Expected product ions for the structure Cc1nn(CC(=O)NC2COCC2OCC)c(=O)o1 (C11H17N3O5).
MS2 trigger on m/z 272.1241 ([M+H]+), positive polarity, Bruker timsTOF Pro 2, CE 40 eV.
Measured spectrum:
[69.034,0.08]
[87.056,0.18]
[88.051,0.04]
[99.020,0.02]
[116.046,1.00]
